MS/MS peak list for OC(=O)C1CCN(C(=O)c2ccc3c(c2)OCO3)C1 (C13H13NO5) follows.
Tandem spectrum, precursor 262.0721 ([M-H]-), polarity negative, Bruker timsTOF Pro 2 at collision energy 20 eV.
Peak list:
**HIGH (>30%)** 218.0823 [C12H12NO3-]; 262.0717 [C13H12NO5-]
**MID (5-30%)** 121.0290 [C7H5O2-]; 164.0349 [C8H6NO3-]
CCS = 176.2
